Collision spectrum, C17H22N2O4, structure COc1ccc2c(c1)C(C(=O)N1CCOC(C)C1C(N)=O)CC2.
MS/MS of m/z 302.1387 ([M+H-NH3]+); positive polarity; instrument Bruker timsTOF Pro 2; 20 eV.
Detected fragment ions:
m/z 100.076 | intensity 81 | assignment C5H10NO+; m/z 147.081 | intensity 94 | assignment C10H11O+; m/z 274.144 | intensity 100 | assignment C16H20NO3+; m/z 302.139 | intensity 35 | assignment C17H20NO4+
Collision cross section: 166.9
